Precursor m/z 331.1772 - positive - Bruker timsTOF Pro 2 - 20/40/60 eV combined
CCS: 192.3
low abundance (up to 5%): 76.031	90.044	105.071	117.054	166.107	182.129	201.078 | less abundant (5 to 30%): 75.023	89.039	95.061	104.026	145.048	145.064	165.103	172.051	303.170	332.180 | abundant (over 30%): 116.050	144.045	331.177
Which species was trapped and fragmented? [M+H]+
Which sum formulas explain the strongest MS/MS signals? 172.051 C9H6N3O+, 144.045 C9H6NO+, 116.050 C8H6N+, 89.039 C7H5+, 75.023 C6H3+
The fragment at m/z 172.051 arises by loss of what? C8H17NO2
Which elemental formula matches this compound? C17H22N4O3
Which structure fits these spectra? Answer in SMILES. n1(-c2ccc(C(=O)N3CC(COC)OC(C)(C)C3)cc2)ccnn1
Exam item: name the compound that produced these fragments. 6-(methoxymethyl)-2,2-dimethyl-4-[4-(1H-1,2,3-triazol-1-yl)benzoyl]morpholine
